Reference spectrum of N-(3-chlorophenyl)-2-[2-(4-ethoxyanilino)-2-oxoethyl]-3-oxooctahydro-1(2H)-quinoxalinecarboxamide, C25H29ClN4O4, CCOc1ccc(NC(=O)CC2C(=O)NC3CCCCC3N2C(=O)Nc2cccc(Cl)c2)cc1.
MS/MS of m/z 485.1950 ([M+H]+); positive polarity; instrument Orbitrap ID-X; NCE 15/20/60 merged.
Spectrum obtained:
	153.1022 | 100
	332.1967 | 62
	195.1128 | 52
	125.1072 | 5
	81.0696 | 2
	98.0962 | 2
